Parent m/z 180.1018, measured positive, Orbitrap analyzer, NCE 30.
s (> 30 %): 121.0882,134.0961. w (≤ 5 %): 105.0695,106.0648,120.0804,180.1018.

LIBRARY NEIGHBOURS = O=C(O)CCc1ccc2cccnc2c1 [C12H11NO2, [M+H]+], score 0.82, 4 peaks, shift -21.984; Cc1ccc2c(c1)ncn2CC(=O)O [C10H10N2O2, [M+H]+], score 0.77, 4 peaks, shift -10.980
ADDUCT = [M+H]+
NEUTRAL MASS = 179.0946
CANDIDATE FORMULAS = C10H13NO2 (-0.6 ppm), C5H14ClN5 (+4.2 ppm)
FORMULA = C10H13NO2
SMILES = Cc1cccc(C)c1NCC(=O)O
